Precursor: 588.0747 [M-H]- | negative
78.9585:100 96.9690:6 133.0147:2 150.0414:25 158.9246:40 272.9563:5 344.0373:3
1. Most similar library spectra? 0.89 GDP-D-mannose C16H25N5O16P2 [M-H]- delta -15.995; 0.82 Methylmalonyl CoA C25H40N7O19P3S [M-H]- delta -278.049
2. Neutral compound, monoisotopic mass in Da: 589.0822
3. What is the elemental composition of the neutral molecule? C16H25N5O15P2
4. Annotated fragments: 158.9246 HO6P2-; 96.9690 H2O4P-; 78.9585 O3P-
5. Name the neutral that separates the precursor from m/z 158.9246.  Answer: C16H23N5O9
6. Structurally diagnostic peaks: 96.9690 = dihydrogen phosphate; 78.9585 = metaphosphate
7. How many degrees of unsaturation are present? 8
8. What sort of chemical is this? Nucleosides, nucleotides, and analogues > Purine nucleotides
9. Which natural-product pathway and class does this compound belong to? Carbohydrates > Nucleosides
10. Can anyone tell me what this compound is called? GDP-L-fucose
11. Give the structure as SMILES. CC1OC(OP(=O)(O)OP(=O)(O)OCC2OC(n3cnc4c(=O)nc(N)[nH]c43)C(O)C2O)C(O)C(O)C1O
12. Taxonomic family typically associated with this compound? Hominidae
13. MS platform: Orbitrap ID-X
14. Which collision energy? 60% (normalized)
